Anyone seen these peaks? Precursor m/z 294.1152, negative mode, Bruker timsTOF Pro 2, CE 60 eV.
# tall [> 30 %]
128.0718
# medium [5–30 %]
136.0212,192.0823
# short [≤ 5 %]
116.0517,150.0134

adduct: [M-H]-
neutral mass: 295.1220
formula: C15H18FNO4
precursor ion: C15H17FNO4-
fragments: 136.0212 C7H3FNO-, 128.0718 C6H10NO2-
smiles: COc1ccc(CC(=O)N2CCCCC2C(=O)O)cc1F
